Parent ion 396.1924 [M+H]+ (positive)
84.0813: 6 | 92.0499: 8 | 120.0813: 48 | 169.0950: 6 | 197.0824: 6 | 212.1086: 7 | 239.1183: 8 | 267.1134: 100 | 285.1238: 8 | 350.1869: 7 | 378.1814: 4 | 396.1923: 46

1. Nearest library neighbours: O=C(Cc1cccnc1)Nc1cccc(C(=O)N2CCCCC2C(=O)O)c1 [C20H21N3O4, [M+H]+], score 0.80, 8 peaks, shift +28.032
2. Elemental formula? C22H25N3O4
3. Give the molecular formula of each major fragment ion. 285.1238 C16H17N2O3+; 267.1134 C16H15N2O2+; 239.1183 C15H15N2O+; 120.0813 C8H10N+; 92.0499 C6H6N+
4. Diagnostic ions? 84.0813 = tetrahydropyridinium (piperidine type)
5. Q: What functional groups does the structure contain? carboxylic acid, amide, benzene ring, pyridine, piperidine
6. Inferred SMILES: CC(C)(C(=O)Nc1cccc(C(=O)N2CCCCC2C(=O)O)c1)c1cccnc1
7. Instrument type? Bruker timsTOF Pro 2
8. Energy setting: 20/40/60 eV combined
9. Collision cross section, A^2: 189.3
